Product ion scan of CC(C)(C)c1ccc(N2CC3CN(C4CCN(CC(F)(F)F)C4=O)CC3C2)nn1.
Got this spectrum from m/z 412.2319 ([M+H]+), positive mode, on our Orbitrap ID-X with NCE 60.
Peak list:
strong (>30%): 412.2310 [C20H29F3N5O+] 137.1071 [C8H13N2+] 180.1493 [C10H18N3+] 72.0806 [C4H10N+] 164.1180 [C9H14N3+] 209.0895 [C8H12F3N2O+]
medium (5-30%): 165.1258 [C9H15N3+] 218.1649 [C13H20N3+] 178.1337 [C10H16N3+] 181.0945 [C7H12F3N2+] 231.1602 [C13H19N4+] 44.0495 [C2H6N+] 204.1493 [C12H18N3+] 247.1048 [C11H14F3N2O+] 397.2076 [C19H26F3N5O+] 84.0806 [C5H10N+] 82.0649 [C5H8N+] 80.0493 [C5H6N+] 259.1049 [C12H14F3N2O+] 245.0895 [C11H12F3N2O+]
